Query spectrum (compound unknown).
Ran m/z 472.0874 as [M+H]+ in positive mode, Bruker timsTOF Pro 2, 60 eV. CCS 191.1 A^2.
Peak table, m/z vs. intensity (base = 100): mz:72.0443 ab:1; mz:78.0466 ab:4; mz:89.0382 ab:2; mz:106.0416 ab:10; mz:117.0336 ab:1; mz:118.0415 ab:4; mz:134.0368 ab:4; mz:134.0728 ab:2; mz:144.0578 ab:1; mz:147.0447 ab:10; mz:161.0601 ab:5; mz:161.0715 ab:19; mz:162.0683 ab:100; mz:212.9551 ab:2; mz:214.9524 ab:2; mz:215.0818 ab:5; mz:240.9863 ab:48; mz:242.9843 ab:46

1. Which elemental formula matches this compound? C22H22BrN3O4
2. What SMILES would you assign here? Cc1cccc2c(=O)n(CCC(=O)NC(C)c3cc4c(cc3Br)OCCO4)cnc12
